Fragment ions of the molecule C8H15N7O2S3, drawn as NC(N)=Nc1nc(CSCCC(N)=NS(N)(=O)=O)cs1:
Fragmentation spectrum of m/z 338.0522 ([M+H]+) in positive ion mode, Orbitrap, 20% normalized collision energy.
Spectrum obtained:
71.060   21 "C3H7N2+"
155.038   2 "C5H7N4S+"
189.026   100 "C5H9N4S2+"
259.079   33 "C8H15N6S2+"
